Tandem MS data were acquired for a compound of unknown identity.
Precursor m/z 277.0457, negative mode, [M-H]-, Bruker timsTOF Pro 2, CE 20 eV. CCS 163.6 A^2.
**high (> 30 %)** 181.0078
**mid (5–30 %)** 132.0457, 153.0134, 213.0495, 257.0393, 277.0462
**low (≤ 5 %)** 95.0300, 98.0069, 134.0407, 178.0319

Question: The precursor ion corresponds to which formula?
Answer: C13H10FN2O2S-
Question: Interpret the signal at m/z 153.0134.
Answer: C6H5N2OS-
Question: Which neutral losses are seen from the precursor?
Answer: FH (hydrogen fluoride) to 257.0393
Question: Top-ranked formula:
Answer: C13H11FN2O2S
Question: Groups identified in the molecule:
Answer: amide; benzene ring; thiophene; aryl fluoride
Question: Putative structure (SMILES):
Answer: O=C(CNC(=O)c1ccccc1F)Nc1ccsc1
